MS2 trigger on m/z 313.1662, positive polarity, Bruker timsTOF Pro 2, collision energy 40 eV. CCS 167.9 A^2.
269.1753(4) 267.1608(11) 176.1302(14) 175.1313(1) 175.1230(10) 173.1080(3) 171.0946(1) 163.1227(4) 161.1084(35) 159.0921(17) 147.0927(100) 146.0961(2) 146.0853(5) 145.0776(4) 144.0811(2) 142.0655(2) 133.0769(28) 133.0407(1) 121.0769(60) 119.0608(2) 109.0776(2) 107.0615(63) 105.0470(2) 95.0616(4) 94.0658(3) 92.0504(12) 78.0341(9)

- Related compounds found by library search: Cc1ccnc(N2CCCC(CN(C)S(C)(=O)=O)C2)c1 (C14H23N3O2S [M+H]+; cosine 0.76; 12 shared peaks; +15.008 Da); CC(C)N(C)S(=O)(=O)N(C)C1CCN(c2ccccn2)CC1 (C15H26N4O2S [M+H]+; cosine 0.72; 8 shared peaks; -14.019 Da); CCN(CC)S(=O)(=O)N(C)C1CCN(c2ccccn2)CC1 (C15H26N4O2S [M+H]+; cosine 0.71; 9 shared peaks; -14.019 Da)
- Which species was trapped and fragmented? [M+H]+
- Elemental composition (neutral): C17H20N4O2
- Fragment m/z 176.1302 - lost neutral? C6H5N2O2
- Groups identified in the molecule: carboxylic acid, pyridine, pyrrolidine
- Top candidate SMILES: Cc1cccc(NCC2CCN(c3cccc(C(=O)O)n3)C2)n1
